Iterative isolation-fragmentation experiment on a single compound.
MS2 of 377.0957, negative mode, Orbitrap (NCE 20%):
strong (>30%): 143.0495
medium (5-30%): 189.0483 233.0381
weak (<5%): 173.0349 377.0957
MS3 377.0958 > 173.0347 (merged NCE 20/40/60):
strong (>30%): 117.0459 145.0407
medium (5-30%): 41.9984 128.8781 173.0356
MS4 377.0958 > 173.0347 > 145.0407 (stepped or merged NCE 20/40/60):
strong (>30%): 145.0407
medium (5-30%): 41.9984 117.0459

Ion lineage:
C21H17N2O3S- -(C12H12OS)-> C9H5N2O2- -(CO)-> C8H5N2O-
Give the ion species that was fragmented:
[M-H]-
Give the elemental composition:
C21H18N2O3S
Suggested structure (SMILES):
O=C(O)Cn1c(SCCOc2cccc3ccccc23)nc2ccccc21
